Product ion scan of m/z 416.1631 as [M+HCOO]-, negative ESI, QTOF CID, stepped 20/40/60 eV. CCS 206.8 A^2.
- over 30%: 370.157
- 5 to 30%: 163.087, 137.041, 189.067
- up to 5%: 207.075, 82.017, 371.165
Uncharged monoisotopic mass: 371.1645
Which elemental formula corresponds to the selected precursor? C21H23FN3O5-
Major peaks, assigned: 370.157 C20H21FN3O3-, 189.067 C10H9N2O2-, 163.087 C9H11N2O-, 137.041 C8H6FO-
Annotation, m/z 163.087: C9H11N2O-
Which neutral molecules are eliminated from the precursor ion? CH2O2 (formic acid from the adduct) to 370.157
Write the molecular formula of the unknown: C20H22FN3O3
Degree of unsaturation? 11
Present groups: amide; benzene ring; morpholine; pyrimidine; aryl fluoride
Best-matching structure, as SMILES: O=C(Cn1cnc(C2CCC2)cc1=O)N1CCOC(c2ccc(F)cc2)C1
